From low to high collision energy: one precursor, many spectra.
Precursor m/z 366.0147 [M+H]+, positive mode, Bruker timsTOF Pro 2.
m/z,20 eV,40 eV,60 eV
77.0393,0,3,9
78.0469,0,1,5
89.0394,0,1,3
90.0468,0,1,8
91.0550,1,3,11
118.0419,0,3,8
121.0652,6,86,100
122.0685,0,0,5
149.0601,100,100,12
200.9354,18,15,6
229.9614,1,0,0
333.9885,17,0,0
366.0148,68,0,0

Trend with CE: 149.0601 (C9H9O2+) dominant early, 121.0652 (C8H9O+) dominant late.
For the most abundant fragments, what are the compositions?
333.9885 C15H10BrFNO2+; 200.9354 C7H3BrFO+; 149.0601 C9H9O2+; 121.0652 C8H9O+
Which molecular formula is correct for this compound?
C16H13BrFNO3
Which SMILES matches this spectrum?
COC(=O)c1ccc(CNC(=O)c2ccc(F)cc2Br)cc1
